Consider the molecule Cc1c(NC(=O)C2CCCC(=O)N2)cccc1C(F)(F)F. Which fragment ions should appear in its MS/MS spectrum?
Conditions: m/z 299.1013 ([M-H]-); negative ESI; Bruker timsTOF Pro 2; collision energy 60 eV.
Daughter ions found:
114.035: 44 = C8H4N-; 134.041: 66 = C8H5FN-; 154.047: 100 = C8H6F2N-; 174.053: 13 = C8H7F3N-; 184.037: 3 = C9H5F3N-; 197.046: 7 = C10H6F3N-
CCS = 164.9
